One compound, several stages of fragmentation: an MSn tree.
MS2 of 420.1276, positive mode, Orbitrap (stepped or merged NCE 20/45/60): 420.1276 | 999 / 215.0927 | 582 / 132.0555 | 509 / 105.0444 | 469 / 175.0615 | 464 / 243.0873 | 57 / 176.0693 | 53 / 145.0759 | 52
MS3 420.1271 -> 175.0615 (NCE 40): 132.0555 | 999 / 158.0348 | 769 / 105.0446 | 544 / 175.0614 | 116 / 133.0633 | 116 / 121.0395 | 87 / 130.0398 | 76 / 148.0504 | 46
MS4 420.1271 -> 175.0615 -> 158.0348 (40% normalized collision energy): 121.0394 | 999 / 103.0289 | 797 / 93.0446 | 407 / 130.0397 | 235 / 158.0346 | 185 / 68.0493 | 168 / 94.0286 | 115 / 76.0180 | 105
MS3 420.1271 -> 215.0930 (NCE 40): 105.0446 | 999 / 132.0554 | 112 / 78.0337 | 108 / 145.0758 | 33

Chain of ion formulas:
C19H17F3N5O3+ -(C11H10F3NO2)-> C8H7N4O+ -(H3N)-> C8H4N3O+
C19H17F3N5O3+ -(C8H6F3NO2)-> C11H11N4O+
How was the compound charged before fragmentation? [M+H]+
Based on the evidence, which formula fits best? C19H16F3N5O3
Give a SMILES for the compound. O=C(Cn1nc(-c2cccnc2)n(C2CC2)c1=O)Nc1ccc(OC(F)(F)F)cc1
